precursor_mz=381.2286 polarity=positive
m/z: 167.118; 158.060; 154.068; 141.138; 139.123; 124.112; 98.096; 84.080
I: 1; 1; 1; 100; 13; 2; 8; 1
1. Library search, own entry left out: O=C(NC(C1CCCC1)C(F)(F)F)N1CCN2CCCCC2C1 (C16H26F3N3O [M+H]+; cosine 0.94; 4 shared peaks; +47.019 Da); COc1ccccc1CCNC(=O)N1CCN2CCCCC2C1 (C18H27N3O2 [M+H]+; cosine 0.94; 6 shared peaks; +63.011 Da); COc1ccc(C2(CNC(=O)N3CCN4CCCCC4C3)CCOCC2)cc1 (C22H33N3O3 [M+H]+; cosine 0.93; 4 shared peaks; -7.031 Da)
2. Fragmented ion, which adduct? [M+H]+
3. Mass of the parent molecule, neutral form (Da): 380.2212
4. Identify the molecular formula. C22H28N4O2
5. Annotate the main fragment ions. 141.138 C8H17N2+, 139.123 C8H15N2+, 98.096 C6H12N+
6. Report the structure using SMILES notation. C(NC(=O)N1CCN2CCCCC2C1)c1ccc(Cn2ccccc2=O)cc1
7. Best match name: N-({4-[(2-oxo-1,2-dihydropyridin-1-yl)methyl]phenyl}methyl)-octahydro-1H-pyrido[1,2-a]pyrazine-2-carboxamide
8. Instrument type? Orbitrap ID-X
9. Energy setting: NCE 60%
